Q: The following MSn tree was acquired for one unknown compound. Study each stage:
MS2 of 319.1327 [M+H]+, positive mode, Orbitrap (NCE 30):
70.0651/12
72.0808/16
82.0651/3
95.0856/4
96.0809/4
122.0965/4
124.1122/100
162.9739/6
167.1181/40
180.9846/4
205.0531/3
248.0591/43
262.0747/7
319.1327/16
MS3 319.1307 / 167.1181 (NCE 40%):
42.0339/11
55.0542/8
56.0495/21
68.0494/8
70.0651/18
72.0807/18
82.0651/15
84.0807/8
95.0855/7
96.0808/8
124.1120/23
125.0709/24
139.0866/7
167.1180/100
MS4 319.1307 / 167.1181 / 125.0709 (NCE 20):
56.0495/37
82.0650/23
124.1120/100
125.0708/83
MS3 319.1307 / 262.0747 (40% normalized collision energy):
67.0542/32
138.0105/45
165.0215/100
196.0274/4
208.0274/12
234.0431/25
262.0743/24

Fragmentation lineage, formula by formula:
C16H20ClN4O+, minus C3H7N gives C13H13ClN3O+
- Molecular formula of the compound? C16H19ClN4O
- Tentative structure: Clc1cccc(-c2nnc(NC3CCN(C4CC4)CC3)o2)c1
- Which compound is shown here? N-[5-(3-chlorophenyl)-1,3,4-oxadiazol-2-yl]-1-cyclopropylpiperidin-4-amine
